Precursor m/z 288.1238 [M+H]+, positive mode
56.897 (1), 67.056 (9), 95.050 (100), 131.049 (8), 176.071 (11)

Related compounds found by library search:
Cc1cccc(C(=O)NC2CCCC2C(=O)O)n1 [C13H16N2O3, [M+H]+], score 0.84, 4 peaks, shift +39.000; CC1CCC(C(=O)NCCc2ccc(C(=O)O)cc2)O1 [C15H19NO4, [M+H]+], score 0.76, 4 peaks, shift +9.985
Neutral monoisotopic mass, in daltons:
287.1158
Neutral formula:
C16H17NO4
Main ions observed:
176.071 C10H10NO2+; 131.049 C9H7O+; 95.050 C6H7O+
SMILES:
CC(NC(=O)CCc1ccc(C(=O)O)cc1)c1ccco1
MS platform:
Bruker timsTOF Pro 2
Which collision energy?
40 eV
CCS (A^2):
163.6
